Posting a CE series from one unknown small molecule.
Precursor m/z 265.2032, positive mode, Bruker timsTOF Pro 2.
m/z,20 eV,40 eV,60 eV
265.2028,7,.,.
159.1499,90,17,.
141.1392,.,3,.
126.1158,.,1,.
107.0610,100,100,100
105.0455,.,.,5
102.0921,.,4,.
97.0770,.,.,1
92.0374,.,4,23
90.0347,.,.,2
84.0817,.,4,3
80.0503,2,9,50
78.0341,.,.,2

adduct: [M+H]+
fragments: 159.1499 C8H19N2O+; 107.0610 C6H7N2+; 92.0374 C5H4N2+; 80.0503 C5H6N+
formula: C14H24N4O
smiles: CC(O)CN1CCN(Cc2ccc(N)nc2)CC1C
